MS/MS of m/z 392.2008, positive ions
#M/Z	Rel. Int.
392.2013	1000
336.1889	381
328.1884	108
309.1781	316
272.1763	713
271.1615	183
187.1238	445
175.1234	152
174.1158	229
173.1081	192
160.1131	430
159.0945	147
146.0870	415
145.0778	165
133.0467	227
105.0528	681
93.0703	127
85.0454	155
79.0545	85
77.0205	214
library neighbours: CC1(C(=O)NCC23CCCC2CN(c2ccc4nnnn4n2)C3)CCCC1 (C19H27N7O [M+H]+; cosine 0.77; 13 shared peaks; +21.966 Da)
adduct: [M+H]+
neutral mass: 391.1932
candidate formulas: C18H23F2N7O (+0.8 ppm), C18H28F3N3OS (+7.7 ppm), C16H30F4NO3P (+9.2 ppm); 75 CHNOPSFCl formulas within 10 ppm
formula: C18H23F2N7O
precursor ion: C18H24F2N7O+
smiles: CC1(C(=O)NCC23CCCC2CN(c2ccc4nnnn4n2)C3)CC(F)(F)C1
instrument: Bruker timsTOF Pro 2
collision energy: 40 eV
ccs: 186.3
